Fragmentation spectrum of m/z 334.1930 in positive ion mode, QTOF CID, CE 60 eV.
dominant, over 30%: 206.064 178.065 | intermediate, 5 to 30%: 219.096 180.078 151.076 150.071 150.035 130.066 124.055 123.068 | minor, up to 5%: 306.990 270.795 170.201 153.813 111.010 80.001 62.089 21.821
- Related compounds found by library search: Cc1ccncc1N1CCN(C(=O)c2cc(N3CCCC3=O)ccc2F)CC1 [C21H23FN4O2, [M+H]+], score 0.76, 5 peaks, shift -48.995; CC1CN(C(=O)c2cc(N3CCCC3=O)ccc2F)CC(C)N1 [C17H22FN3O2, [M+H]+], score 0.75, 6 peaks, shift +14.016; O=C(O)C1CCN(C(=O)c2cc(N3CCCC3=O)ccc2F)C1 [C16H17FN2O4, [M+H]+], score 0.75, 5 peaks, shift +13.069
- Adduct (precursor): [M+H]+
- What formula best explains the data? C18H24FN3O2
- For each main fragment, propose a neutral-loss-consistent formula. 150.071 C9H9FN+, 150.035 C8H5FNO+, 124.055 C7H7FN+, 123.068 C7H9NO+
- What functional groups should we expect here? amide; lactam; primary amine; benzene ring; aryl fluoride
- What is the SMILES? O=C(c1cc(N2CCCC2=O)ccc1F)N(C)C1CCC(N)CC1
